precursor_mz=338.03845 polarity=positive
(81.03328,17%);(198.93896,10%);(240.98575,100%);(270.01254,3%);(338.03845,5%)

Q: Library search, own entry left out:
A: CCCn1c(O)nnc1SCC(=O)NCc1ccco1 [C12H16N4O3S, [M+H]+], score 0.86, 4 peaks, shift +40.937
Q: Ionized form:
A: [M+H]+
Q: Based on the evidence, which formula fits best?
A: C15H16BrNO3
Q: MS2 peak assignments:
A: 240.98575 C10H10BrO2+; 198.93896 C7H4BrO2+; 81.03328 C5H5O+
Q: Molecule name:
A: 3-bromo-N-(2-furylmethyl)-4-isopropoxybenzamide
Q: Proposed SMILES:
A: CC(C)Oc1ccc(C(=O)NCc2ccco2)cc1Br
Q: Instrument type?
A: Orbitrap ID-X
Q: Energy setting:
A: NCE 15%
